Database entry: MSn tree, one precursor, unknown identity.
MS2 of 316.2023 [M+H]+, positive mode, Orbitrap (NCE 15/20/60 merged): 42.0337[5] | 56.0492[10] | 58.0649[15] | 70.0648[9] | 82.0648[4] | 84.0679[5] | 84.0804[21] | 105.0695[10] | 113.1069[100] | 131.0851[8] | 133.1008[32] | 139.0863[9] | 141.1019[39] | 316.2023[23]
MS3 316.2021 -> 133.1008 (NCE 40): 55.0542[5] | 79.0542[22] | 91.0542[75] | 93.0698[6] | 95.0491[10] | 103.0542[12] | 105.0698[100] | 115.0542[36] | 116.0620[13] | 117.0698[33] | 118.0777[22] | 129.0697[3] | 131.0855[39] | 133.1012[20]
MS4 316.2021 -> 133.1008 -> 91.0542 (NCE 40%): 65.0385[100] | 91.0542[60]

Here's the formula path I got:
C18H26N3O2+ -(C8H13N3O2)-> C10H13+ -(C3H6)-> C7H7+
FORMULA: C18H25N3O2
SMILES: c1(C)cccc(C)c1CCNC(=O)N1CCN(C2CC2)C(=O)C1
